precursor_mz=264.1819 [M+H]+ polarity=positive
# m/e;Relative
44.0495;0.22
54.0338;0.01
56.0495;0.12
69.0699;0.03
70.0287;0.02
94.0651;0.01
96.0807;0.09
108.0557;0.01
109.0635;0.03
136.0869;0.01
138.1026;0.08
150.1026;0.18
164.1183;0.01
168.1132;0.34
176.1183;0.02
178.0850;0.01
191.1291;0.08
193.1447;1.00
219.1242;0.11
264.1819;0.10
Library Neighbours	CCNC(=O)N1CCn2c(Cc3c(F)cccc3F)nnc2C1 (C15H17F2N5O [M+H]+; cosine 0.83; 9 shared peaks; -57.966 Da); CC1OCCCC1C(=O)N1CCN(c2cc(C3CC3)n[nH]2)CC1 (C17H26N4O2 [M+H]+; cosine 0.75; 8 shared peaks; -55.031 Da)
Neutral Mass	263.1746
Candidate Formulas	C13H21N5O (+0.1 ppm), C13H29NS2 (+1.8 ppm), C10H22FN5O2 (-4.3 ppm)
Formula	C13H21N5O
Fragments	219.1242 C11H15N4O+, 193.1447 C10H17N4+, 191.1291 C10H15N4+, 150.1026 C8H12N3+, 138.1026 C7H12N3+, 56.0495 C3H6N+, 44.0495 C2H6N+
Rdbe	6
Groups	urea
Smiles	CCNC(=O)N1CCn2c(nnc2C2CCCC2)C1
Instrument	Orbitrap ID-X
Collision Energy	NCE 45
